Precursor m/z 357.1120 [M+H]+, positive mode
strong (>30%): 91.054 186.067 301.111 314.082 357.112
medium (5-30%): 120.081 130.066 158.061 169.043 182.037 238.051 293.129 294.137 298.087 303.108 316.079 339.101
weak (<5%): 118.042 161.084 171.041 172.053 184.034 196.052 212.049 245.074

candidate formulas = C18H17ClN4O2 (+2.0 ppm), C10H18ClF5N4O2 (+2.5 ppm), C12H18F6O5 (-3.1 ppm), C12H19ClF2N4O4 (-4.4 ppm), C13H19F3N2O4S (+8.3 ppm); 110 CHNOPSFCl formulas within 10 ppm
formula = C18H17ClN4O2
fragments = 339.101 C18H16ClN4O+; 182.037 C9H9ClNO+; 172.053 C8H11ClNO+; 120.081 C8H10N+; 91.054 C7H7+
smiles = COc1cc(Cl)c(C)cc1NC(=O)c1cn(Cc2ccccc2)nn1
instrument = Bruker timsTOF Pro 2
collision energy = 20 eV
ccs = 187.2
